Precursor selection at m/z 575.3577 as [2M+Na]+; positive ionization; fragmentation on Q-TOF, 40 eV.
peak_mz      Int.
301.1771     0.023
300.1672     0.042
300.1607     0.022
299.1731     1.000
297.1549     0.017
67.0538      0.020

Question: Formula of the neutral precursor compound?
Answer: C16H24N2O2
Question: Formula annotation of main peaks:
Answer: 299.1731 C16H24N2NaO2+
Question: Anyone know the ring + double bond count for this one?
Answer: 6
Question: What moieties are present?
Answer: amide; tertiary amine; benzene ring
Question: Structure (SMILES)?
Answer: Cc1ccc(C)c(OCC(=O)N2CCCN(C)CC2)c1
Question: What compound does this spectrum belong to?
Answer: 2-(2,5-dimethylphenoxy)-1-(4-methyl-1,4-diazepan-1-yl)ethan-1-one
